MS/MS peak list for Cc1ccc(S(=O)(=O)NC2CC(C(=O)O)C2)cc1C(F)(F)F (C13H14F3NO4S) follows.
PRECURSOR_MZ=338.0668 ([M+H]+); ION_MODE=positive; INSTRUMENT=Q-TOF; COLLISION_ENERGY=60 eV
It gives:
peak_list:
- mz: 89.0391
  intensity: 10
  annotation: "C7H5+"
- mz: 90.0467
  intensity: 27
  annotation: "C7H6+"
- mz: 129.0707
  intensity: 4
- mz: 168.9649
  intensity: 12
- mz: 170.9633
  intensity: 100
CCS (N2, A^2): 171.0
